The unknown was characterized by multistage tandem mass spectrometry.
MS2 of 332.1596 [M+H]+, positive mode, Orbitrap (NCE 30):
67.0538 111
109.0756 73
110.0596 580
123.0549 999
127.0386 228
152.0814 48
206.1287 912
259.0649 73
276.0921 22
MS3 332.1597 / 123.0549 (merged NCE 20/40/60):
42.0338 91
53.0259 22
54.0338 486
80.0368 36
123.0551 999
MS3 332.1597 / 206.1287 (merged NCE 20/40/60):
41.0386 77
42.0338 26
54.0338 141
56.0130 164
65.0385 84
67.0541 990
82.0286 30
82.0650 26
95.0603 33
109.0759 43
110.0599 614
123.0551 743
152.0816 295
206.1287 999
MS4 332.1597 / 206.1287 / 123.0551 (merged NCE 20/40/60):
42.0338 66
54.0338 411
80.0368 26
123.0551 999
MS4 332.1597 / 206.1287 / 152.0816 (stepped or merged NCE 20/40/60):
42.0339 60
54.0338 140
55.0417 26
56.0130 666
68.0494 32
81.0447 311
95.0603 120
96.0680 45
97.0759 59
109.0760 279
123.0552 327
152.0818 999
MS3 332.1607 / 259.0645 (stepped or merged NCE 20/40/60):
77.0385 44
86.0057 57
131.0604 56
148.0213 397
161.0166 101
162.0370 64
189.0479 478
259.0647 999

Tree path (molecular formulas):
C17H22N3O4+, minus C11H15NO3 gives C6H7N2O+
C17H22N3O4+, minus C6H6O3 gives C11H16N3O+, minus C5H9N gives C6H7N2O+
C17H22N3O4+, minus C6H6O3 gives C11H16N3O+, minus C4H6 gives C7H10N3O+
Q: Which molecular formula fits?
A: C17H21N3O4
Q: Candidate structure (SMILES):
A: Cc1cc(C(=O)N2CCC(Oc3cc(C)oc(=O)c3)CC2)n(C)n1
